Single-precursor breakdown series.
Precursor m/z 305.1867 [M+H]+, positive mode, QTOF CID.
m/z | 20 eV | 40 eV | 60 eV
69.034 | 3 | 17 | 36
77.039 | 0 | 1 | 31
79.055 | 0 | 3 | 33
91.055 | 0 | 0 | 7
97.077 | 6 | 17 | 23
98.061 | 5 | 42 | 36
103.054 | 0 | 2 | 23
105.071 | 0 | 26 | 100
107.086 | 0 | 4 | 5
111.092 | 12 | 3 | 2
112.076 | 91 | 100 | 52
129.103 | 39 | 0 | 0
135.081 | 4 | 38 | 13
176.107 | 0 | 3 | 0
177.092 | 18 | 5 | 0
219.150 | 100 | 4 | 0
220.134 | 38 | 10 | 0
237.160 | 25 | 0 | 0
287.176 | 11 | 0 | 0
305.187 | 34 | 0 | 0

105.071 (C8H9+) becomes the base peak at high energy, while 219.150 (C13H19N2O+) holds that role at low energy.
1. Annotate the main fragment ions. 287.176 C17H23N2O2+, 237.160 C13H21N2O2+, 220.134 C13H18NO2+, 219.150 C13H19N2O+, 177.092 C11H13O2+, 135.081 C9H11O+, 129.103 C6H13N2O+, 112.076 C6H10NO+
2. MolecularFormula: C17H24N2O3
3. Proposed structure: Cc1ccc(C)c(OCCC(=O)NCCNC(=O)C2CC2)c1
